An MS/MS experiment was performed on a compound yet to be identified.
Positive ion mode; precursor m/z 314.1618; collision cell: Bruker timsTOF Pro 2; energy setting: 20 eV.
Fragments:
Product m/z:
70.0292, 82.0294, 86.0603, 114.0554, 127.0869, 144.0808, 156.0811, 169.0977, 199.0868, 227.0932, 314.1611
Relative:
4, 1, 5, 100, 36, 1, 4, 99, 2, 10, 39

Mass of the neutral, [M+H]+ basis: 314.1618 - 1.0073 = 313.1545 Da
The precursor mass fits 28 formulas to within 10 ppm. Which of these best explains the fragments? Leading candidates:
C16H19N5O2 +2.1 ppm, 100%
C14H24N3O3P -3.2 ppm, 98%
C11H19F4N5O +6.2 ppm, 98%
Preferred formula C16H19N5O2 -- +2.1 ppm, RDBE 10, strongest fragment support.
Reading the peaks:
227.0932 C12H11N4O+, loss of morpholine (C4H9NO)
169.0977 C8H13N2O2+, loss of C8H7N3
127.0869 C6H11N2O+, loss of C10H9N3O
114.0554 C5H8NO2+, loss of C11H12N4
86.0603 C4H8NO+, loss of C12H12N4O
Identified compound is 4-[3-(4-phenyl-1H-1,2,3-triazol-1-yl)azetidine-1-carbonyl]morpholine; C16H19N5O2; O=C(N1CCOCC1)N1CC(n2cc(-c3ccccc3)nn2)C1
